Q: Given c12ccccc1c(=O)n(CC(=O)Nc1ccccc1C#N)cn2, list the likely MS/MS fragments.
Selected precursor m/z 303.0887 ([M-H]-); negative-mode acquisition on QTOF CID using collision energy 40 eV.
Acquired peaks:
strong (>30%): 145.0409 [C8H5N2O-]
medium (5-30%): 102.0344 [C7H4N-] 117.0467 [C7H5N2-] 159.0567 [C9H7N2O-]
weak (<5%): 131.0606 [C8H7N2-] 143.0251 [C8H3N2O-]
